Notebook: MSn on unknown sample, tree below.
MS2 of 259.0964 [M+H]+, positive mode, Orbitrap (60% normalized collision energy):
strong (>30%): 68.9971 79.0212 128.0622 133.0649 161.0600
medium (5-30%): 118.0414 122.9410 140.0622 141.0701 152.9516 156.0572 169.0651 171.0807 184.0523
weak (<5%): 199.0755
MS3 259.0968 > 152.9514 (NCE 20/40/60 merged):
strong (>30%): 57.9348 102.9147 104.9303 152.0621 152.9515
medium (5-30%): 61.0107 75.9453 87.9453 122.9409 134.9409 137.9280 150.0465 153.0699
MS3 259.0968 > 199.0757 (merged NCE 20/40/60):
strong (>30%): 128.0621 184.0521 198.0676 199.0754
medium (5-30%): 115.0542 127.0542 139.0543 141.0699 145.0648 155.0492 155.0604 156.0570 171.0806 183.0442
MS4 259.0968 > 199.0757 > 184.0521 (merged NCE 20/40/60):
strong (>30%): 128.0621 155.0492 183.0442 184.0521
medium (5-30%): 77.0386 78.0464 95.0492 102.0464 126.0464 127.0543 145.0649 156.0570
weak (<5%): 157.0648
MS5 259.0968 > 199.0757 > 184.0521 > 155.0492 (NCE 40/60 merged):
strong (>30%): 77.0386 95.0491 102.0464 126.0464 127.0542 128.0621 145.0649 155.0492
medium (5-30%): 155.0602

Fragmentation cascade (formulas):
C15H15O4+ -(C2H4O2)-> C13H11O2+ -(CH3)-> C12H8O2+ -(CHO)-> C11H7O+
Formula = C15H14O4
Np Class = Shikimates and Phenylpropanoids / Styrylpyrones
Smiles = COc1ccc(C=Cc2cc(OC)cc(=O)o2)cc1
Name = Yangonin
